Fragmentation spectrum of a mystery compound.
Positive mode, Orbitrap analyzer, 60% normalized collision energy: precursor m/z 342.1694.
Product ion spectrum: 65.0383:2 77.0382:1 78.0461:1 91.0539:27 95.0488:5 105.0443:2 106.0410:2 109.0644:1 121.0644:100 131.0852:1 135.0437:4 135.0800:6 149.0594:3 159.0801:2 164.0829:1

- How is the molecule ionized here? [M+H]+
- Predicted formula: C20H23NO4
- What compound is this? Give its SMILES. c1cc2c(c(OCC(=O)NCc3cccc(OC)c3)c1)OC(C)(C)C2
- What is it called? 2-[(2,2-dimethyl-2,3-dihydro-1-benzofuran-7-yl)oxy]-N-[(3-methoxyphenyl)methyl]acetamide
